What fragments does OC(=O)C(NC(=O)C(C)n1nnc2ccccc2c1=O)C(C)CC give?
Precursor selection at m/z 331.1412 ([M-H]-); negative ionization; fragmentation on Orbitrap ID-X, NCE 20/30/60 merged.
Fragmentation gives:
41.9980 48
90.0341 11
120.0446 24
130.0652 9
130.0863 14
131.0366 26
144.0444 17
146.0348 15
146.0600 41
156.0654 47
174.0548 61
181.0969 10
191.0811 9
199.1073 9
259.1433 100
331.1390 19
